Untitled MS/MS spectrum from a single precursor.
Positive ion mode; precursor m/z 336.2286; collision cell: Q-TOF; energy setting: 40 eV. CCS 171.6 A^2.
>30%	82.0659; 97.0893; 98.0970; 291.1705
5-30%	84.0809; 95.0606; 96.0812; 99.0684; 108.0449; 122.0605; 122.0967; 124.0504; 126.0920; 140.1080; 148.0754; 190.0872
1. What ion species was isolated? [M+H]+
2. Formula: C18H29N3O3
3. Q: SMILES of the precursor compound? c1cc(OCC(O)CN2CCC(C)(N(C)C)C2)ccc1NC(C)=O
